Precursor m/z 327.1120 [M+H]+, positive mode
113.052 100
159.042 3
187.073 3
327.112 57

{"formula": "C16H14F4N2O", "fragments": "187.073 C10H10F3+, 113.052 C5H6FN2+", "rdbe": "9", "smiles": "c1nccc(NC(=O)C(CC)c2cccc(C(F)(F)F)c2)c1F", "instrument": "Bruker timsTOF Pro 2", "collision_energy": "20 eV", "ccs": "175.8"}
